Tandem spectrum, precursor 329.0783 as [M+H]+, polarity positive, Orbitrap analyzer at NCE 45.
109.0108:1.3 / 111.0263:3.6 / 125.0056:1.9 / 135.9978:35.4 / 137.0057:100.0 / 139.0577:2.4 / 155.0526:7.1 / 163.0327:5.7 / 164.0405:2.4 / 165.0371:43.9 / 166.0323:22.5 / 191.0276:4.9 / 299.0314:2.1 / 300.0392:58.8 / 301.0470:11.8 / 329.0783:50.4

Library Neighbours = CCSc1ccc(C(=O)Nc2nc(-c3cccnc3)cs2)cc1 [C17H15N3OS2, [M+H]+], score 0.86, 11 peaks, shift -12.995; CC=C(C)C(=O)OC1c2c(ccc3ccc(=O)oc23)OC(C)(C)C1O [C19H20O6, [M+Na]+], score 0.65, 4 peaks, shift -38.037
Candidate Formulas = C11H13ClF4N4O (-1.2 ppm), C17H16N2OS2 (+1.9 ppm), C9H17F4O6P (+3.5 ppm); 45 CHNOPSFCl formulas within 5 ppm
Formula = C17H16N2OS2
Smiles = CCSc1cccc(C(=O)Nc2ccc3nc(C)sc3c2)c1
